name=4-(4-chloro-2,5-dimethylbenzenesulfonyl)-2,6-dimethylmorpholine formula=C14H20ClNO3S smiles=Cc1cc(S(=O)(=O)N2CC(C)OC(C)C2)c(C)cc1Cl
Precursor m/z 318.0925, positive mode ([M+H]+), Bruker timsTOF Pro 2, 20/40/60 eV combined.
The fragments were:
1) {"mz": 70.0652, "i": 294}
2) {"mz": 71.0728, "i": 224}
3) {"mz": 77.0387, "i": 425}
4) {"mz": 96.0814, "i": 83}
5) {"mz": 98.0967, "i": 785}
6) {"mz": 100.0759, "i": 95}
7) {"mz": 103.0545, "i": 782}
8) {"mz": 114.0917, "i": 311}
9) {"mz": 115.0997, "i": 835}
10) {"mz": 130.0867, "i": 103}
11) {"mz": 139.0315, "i": 999}
12) {"mz": 186.9983, "i": 96}
13) {"mz": 202.9935, "i": 314}
14) {"mz": 318.0928, "i": 651}
CCS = 168.0
